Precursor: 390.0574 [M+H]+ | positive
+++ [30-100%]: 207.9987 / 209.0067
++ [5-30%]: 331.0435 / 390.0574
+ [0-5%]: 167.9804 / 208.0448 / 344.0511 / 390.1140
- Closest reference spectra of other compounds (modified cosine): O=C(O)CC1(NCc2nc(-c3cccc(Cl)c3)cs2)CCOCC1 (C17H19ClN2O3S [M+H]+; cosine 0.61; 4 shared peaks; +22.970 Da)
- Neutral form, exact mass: 389.0489
- Based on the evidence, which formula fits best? C19H16ClNO4S
- Label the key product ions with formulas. 331.0435 C17H14ClNO2S+, 207.9987 C10H7ClNS+
- 2D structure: Cc1cc(OCc2nc(-c3ccccc3Cl)cs2)ccc1OCC(=O)O
- Instrument: Orbitrap ID-X
- Collision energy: NCE 20
